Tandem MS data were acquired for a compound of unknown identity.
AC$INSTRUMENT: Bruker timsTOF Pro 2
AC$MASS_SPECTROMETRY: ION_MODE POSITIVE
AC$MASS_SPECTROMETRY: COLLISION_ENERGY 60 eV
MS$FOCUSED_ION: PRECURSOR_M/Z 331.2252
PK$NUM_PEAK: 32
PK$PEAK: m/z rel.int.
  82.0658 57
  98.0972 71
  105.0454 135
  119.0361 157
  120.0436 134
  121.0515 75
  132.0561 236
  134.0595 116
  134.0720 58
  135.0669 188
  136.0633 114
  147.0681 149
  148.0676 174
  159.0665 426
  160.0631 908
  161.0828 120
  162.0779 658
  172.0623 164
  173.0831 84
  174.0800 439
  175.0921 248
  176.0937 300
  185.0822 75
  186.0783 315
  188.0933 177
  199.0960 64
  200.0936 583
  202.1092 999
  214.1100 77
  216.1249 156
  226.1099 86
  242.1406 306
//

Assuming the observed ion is [M+H]+, M is 331.2252 - 1.0073 = 330.2179 Da.
Candidates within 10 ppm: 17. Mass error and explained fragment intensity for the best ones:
C15H31N4O2P -1.6 ppm, 34%
C17H26N6O +3.4 ppm, 93%
C16H30N2O5 +7.4 ppm, 76%
The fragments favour C17H26N6O (+3.4 ppm; RDBE 8).
Which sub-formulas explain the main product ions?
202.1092 C10H12N5+, loss of C7H15NO
200.0936 C10H10N5+, loss of C7H17NO
186.0783 C9H8N5+, loss of C8H19NO
174.0800 C8H8N5+, loss of C9H19NO
162.0779 C7H8N5+, loss of C10H19NO
160.0631 C7H6N5+, loss of C10H21NO
159.0665 C8H7N4+, loss of C9H20N2O
Substructure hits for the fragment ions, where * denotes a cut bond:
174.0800 *N(*)c1ncnc2c1ncn2C1CC1
159.0665 *c1ncnc2c1ncn2C1CC1
Structure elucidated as CC1CN(c2ncnc3c2ncn3C2CC2)CCN1CC(C)(C)O; its formula is C17H26N6O.
